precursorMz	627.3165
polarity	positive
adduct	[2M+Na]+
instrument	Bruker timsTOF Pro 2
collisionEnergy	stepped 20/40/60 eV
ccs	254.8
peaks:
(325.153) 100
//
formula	C17H22N2O3
